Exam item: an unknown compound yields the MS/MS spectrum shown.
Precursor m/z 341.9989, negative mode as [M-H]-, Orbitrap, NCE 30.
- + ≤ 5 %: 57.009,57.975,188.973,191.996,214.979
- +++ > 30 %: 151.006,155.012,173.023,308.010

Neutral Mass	343.0061
Fragments	57.009 CHN2O-
Formula	C12H11Cl2N5OS
Rdbe	9
Smiles	Cn1cc(Cl)c(C(=O)NNC(=S)Nc2cccc(Cl)c2)n1
